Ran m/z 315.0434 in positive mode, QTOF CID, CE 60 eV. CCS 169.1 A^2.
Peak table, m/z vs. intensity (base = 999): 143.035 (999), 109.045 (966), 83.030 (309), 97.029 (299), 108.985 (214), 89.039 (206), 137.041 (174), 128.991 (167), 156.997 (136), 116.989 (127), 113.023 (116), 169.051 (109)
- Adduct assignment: [M+H]+
- Composition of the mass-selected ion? C14H13ClFO5+
- Which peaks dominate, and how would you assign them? 137.041 C8H6FO+, 128.991 C6H3ClF+, 116.989 C5H3ClF+, 109.045 C7H6F+, 83.030 C5H4F+
- Diagnostic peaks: 109.045 = fluorobenzyl
- What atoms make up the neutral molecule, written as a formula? C14H12ClFO5
- Double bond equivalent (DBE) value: 8
- List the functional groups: alcohol; benzene ring; aryl fluoride; aryl chloride
- Connectivity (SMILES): O=c1cc(CO)occ1OCCOc1ccc(Cl)c(F)c1
